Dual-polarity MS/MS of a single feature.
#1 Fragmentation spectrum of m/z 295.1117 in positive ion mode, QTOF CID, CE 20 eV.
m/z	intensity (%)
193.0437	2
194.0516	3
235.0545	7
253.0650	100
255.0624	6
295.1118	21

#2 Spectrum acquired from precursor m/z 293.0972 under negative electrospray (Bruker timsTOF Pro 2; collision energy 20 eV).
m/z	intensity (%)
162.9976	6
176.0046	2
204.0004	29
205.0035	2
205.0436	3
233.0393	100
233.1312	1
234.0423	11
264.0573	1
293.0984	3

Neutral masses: 294.1044 from 295.1117 as [M+H]+, 294.1045 from 293.0972 as [M-H]-.
FORMULA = C14H18N2O3S
FRAGMENTS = from the [M-H]- precursor, 233.0393 C11H9N2O2S-, 204.0004 C9H4N2O2S-, 162.9976 C7H3N2OS-
SMILES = CCOc1ccc2nc(SCC(=O)OC(C)C)[nH]c2c1
